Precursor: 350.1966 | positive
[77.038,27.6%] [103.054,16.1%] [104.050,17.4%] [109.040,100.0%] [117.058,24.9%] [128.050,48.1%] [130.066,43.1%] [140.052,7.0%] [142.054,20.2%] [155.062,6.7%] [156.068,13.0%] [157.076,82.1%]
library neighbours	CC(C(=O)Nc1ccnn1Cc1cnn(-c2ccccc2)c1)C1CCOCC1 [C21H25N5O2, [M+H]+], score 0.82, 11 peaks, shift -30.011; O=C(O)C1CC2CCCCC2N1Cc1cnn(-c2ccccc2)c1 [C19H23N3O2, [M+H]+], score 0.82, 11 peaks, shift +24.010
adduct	[M+H]+
neutral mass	349.1903
candidate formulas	C20H23N5O (-2.7 ppm), C12H25ClFN9 (-3.5 ppm), C15H28F5NS (+8.8 ppm), C14H25F2N5O3 (-9.2 ppm); 30 CHNOPSFCl formulas within 10 ppm
formula	C20H23N5O
diagnostic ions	77.038 = phenyl
smiles	Cc1c(C(=O)NCc2cnn(-c3ccccc3)c2)cnn1C1CCCC1
instrument	Bruker timsTOF Pro 2
collision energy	60 eV
ccs	199.1
